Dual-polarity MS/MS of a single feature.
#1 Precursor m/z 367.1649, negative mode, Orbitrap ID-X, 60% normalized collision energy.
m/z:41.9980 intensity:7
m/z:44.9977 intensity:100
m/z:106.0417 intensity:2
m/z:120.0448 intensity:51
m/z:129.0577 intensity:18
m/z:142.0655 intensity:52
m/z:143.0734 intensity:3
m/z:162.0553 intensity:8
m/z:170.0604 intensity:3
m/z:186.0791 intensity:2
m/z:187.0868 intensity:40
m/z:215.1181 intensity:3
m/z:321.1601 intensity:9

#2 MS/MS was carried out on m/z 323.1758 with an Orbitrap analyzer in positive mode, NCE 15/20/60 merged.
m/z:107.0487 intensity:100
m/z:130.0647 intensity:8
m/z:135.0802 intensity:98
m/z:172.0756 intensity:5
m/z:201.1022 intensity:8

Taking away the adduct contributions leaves 322.1667 from 367.1649 as [M+HCOO]-; 322.1685 from 323.1758 as [M+H]+.
What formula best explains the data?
C20H22N2O2
Key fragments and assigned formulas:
from the [M+H]+ precursor, 201.1022 C12H13N2O+; 172.0756 C11H10NO+; 135.0802 C9H11O+; 130.0647 C9H8N+; 107.0487 C7H7O+
Structure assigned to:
N-[(4-ETHOXYPHENYL)METHYL]-3-(1H-INDOL-4-YL)PROPANAMIDE
Propose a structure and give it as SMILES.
CCOc1ccc(CNC(=O)CCc2cccc3[nH]ccc23)cc1
